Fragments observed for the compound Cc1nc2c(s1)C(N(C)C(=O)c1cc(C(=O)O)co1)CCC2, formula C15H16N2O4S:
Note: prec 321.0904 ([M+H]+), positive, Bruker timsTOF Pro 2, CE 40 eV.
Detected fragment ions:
over 30%: [139.003 [C6H3O4+], 152.053 [C8H10NS+], 153.061 [C8H11NS+]]
5 to 30%: [111.027 [C6H7S+], 152.035 [C7H6NO3+], 167.065 [C8H11N2S+], 321.091 [C15H17N2O4S+]]
up to 5%: [77.039, 92.998 [C5HO2+], 118.066 [C8H8N+], 120.993 [C6HO3+], 138.038 [C7H8NS+]]
CCS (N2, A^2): 178.4
